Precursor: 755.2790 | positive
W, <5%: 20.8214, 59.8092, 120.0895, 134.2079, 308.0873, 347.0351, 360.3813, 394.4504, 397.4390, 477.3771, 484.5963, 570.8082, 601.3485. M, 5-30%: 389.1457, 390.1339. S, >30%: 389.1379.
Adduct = [2M+Na]+
Neutral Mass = 366.1459
Formula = C17H23ClN4O3
Name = 5-chloro-N,N-dimethyl-6-{[1-(oxan-4-yl)-2-oxopyrrolidin-3-yl]amino}pyridine-3-carboxamide
Smiles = CN(C)C(=O)c1cnc(NC2CCN(C3CCOCC3)C2=O)c(Cl)c1
Instrument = Bruker timsTOF Pro 2
Collision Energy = 60 eV
Ccs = 264.7
